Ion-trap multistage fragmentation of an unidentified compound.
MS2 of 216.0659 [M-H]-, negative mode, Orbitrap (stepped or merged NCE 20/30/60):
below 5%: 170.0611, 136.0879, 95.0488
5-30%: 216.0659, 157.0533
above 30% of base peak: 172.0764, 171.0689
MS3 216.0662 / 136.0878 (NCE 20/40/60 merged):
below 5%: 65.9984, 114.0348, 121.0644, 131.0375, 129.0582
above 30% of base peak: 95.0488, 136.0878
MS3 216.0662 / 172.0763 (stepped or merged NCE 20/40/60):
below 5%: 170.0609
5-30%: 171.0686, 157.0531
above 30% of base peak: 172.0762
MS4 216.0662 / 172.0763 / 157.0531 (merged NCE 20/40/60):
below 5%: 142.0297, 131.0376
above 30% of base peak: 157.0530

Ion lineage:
C12H10NO3-, minus CO2 gives C11H10NO-, minus CH3 gives C10H7NO-
formula: C12H11NO3
smiles: Cc1cc(C)c2[nH]cc(C(=O)O)c(=O)c2c1
